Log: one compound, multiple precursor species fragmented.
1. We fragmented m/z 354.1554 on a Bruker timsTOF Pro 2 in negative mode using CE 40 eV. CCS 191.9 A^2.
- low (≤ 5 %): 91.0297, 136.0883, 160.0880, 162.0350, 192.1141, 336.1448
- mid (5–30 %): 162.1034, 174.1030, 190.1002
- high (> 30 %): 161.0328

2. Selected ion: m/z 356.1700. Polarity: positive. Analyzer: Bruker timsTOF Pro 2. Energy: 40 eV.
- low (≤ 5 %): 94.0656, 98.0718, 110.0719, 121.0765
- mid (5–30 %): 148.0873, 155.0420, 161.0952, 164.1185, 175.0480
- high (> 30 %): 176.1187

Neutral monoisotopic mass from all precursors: 355.1627 from 354.1554 as [M-H]-; 355.1627 from 356.1700 as [M+H]+.
Q: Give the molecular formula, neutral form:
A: C16H20F3N5O
Q: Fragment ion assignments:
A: from the [M-H]- precursor, 190.1002 C10H12N3O-; 174.1030 C10H12N3-; 162.1034 C9H12N3-; 161.0328 C6H4F3N2-; 91.0297 C5H3N2-
Q: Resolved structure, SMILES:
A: CCc1nnc(C2CC(O)C(CNc3cccc(C(F)(F)F)n3)C2)[nH]1
